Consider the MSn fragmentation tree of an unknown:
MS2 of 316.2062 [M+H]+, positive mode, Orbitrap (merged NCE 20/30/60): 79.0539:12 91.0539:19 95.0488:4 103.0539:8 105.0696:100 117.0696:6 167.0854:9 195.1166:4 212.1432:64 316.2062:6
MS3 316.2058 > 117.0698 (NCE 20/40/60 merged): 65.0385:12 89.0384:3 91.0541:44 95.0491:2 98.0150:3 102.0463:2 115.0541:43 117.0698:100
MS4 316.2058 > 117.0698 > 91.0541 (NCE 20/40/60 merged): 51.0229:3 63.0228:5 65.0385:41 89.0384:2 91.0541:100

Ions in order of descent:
C23H26N+ -(C14H17N)-> C9H9+ -(C2H2)-> C7H7+
What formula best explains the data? C23H25N. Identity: fendiline. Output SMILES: c1ccccc1C(C)NCCC(c1ccccc1)c1ccccc1.
